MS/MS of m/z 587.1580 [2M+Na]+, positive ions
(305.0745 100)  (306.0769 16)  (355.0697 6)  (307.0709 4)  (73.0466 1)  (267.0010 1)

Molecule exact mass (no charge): 282.0850
MolecularFormula: C10H16F2N2O3S
Detected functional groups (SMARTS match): amide, sulfonamide
In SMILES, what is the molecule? CC1C(C(=O)NCCN2CCCS2(=O)=O)C1(F)F
Instrument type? Bruker timsTOF Pro 2
Which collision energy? stepped 20/40/60 eV
CCS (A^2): 221.8
